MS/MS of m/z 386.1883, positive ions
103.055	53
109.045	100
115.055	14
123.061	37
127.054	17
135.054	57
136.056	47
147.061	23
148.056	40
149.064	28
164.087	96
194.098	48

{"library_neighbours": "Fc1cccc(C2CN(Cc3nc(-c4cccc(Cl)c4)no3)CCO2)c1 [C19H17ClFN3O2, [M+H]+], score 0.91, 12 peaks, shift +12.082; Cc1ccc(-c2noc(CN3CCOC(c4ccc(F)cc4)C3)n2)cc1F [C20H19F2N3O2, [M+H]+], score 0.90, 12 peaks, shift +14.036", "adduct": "[M+H]+", "formula": "C21H24FN3O3", "diagnostic_ions": "109.045 = fluorobenzyl", "smiles": "N(C(=O)CN1CCOC(c2cccc(F)c2)C1)C(C(=O)NC)c1ccccc1", "name": "2-{2-[2-(3-fluorophenyl)morpholin-4-yl]acetamido}-N-methyl-2-phenylacetamide", "instrument": "Bruker timsTOF Pro 2", "collision_energy": "60 eV", "ccs": "199.9"}
